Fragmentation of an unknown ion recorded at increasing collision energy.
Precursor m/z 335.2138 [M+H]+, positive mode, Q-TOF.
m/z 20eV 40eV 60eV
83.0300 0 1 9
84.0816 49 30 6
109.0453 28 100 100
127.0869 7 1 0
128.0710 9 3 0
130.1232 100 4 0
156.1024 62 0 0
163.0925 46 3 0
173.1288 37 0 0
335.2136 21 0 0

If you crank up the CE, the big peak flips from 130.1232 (C7H16NO+) to 109.0453 (C7H6F+).
Fragments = 173.1288 C8H17N2O2+; 163.0925 C11H12F+; 156.1024 C8H14NO2+; 130.1232 C7H16NO+; 109.0453 C7H6F+; 84.0816 C5H10N+
Formula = C19H27FN2O2
Smiles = CCOC1CCN(C(=O)NC(c2ccc(F)cc2)C2CCC2)CC1
